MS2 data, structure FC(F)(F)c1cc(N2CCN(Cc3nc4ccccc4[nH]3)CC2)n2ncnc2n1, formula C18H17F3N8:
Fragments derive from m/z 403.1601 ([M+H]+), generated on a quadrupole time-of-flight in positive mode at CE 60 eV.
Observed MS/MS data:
77.039 74
82.065 35
104.050 181
119.061 57
131.061 999
162.028 92
183.048 54
188.043 30
189.040 40
203.054 142
204.050 75
214.035 56
230.066 417
256.081 325
273.106 34
285.108 25
CCS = 199.7
